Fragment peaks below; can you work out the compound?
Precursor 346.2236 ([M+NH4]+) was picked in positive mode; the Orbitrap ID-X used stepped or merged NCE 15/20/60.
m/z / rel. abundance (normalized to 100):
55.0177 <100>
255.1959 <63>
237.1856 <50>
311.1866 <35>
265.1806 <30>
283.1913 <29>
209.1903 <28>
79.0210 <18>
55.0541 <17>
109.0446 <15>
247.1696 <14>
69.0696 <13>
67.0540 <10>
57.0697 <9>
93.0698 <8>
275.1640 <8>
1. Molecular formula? C17H28O6
2. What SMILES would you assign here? CCCCCCCCCCC(C(=O)O)C1(C(=O)O)CCC(=O)O1
3. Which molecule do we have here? Spiculisporic acid
